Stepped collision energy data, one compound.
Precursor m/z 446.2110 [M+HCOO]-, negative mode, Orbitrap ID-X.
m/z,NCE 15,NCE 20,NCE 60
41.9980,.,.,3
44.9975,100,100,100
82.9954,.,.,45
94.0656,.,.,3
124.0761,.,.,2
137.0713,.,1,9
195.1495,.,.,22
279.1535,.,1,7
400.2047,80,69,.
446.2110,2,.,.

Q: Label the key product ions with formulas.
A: 400.2047 C22H30N3O2S-, 195.1495 C11H19N2O-, 82.9954 C4H3S-
Q: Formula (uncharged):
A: C22H31N3O2S
Q: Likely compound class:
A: Piperidines / N-acylpiperidines
Q: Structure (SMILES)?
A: Cc1cc(C)c(C(=O)N2CCC(CC(=O)NC(c3cccs3)C(C)C)CC2)[nH]1
Q: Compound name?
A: 2-[1-(3,5-DIMETHYL-1H-PYRROLE-2-CARBONYL)PIPERIDIN-4-YL]-N-[2-METHYL-1-(THIOPHEN-2-YL)PROPYL]ACETAMIDE
